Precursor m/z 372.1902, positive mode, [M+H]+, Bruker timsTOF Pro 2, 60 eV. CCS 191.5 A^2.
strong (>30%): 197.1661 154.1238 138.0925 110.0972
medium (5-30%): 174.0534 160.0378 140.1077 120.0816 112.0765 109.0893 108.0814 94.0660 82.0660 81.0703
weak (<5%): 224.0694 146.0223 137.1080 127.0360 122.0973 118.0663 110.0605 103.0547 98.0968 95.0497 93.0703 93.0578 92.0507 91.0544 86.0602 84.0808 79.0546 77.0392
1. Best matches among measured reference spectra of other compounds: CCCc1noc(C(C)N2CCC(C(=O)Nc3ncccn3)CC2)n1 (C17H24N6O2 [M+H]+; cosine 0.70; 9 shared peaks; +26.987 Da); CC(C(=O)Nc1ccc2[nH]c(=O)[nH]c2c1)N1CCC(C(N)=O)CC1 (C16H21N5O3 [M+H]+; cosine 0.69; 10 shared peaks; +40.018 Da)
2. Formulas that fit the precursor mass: C18H24F3N3O2 (+2.3 ppm), C15H31ClFN3O2S (+5.3 ppm), C13H25N9O2S (-6.1 ppm), C14H31Cl2N5O2 (-6.9 ppm), C10H26ClN9O4 (+8.9 ppm); 60 CHNOPSFCl formulas within 10 ppm
3. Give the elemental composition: C18H24F3N3O2
4. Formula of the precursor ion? C18H25F3N3O2+
5. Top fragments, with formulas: 197.1661 C11H21N2O+; 154.1238 C9H16NO+; 110.0972 C7H12N+
6. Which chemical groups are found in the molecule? amide; tertiary amine; benzene ring; piperidine; aryl fluoride
7. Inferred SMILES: CCCNC(=O)C1CCN(C(C)C(=O)Nc2ccc(F)c(F)c2F)CC1
